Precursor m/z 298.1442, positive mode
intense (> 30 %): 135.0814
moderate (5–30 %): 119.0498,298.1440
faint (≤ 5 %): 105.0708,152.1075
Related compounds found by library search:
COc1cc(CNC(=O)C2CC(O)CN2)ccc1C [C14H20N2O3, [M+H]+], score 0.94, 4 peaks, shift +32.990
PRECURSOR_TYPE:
[M+H]+
What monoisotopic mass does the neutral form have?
297.1365
Q: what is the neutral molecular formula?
C18H19NO3
Main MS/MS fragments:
135.0814 C9H11O+; 119.0498 C8H7O+
Notes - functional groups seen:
amide; methoxy; benzene ring
What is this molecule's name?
N-[2-(4-methoxyphenyl)ethyl]-2,3-dihydro-1-benzofuran-2-carboxamide
What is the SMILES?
COc1ccc(CCNC(=O)C2Cc3ccccc3O2)cc1
Instrument:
Bruker timsTOF Pro 2
Energy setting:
20 eV
Collision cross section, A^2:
168.9
